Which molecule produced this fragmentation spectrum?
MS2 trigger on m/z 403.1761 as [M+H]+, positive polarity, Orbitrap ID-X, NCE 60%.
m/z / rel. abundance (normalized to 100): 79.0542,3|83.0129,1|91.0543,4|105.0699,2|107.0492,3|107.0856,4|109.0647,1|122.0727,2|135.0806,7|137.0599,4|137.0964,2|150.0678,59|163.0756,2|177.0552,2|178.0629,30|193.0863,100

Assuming [M+H]+, subtracting the adduct gives 403.1761 - 1.0073 = 402.1688 Da for the neutral.
5 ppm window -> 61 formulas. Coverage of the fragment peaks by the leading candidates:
C13H20F2N10O3 +0.1 ppm, 100%
C19H27FO8 -0.4 ppm, 100%
C15H26N6O5S +0.7 ppm, 100%
C23H22N4O3 -0.9 ppm, 100%
C22H26O7 +2.4 ppm, 100%
Coverage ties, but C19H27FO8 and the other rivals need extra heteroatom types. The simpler C22H26O7 is right (+2.4 ppm; RDBE 10).
Explained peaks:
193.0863 C11H13O3+, loss of C11H14O4
178.0629 C10H10O3+, loss of C12H17O4
150.0678 C9H10O2+, loss of C13H17O5
135.0806 C9H11O+, loss of C13H16O6
107.0856 C8H11+, loss of C14H16O7
Here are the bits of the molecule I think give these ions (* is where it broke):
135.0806 *c1c(*)c(C)c(O)c(C)c1C
The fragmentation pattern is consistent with O(C)c1c(C)c(O)c(C)c(C)c1C(=O)Oc1c(C)c(C)c(C(=O)O)c(OC)c1C, formula C22H26O7.
